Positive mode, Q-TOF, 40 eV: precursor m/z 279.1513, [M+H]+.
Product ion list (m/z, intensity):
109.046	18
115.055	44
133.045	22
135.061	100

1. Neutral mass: 278.1431
2. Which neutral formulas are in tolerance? C16H23O2P (+1.6 ppm), C15H19FN2O2 (+3.5 ppm), C10H20ClFN6 (+6.6 ppm), C18H18N2O (+7.6 ppm), C8H16F2N8O (+9.0 ppm); 15 CHNOPSFCl formulas within 10 ppm
3. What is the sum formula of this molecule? C15H19FN2O2
4. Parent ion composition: C15H20FN2O2+
5. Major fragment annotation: 135.061 C9H8F+, 133.045 C9H6F+, 109.046 C7H6F+
6. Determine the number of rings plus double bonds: 7
7. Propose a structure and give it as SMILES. C(=Cc1ccc(F)cc1)CN1CCOC(C)C1C(N)=O
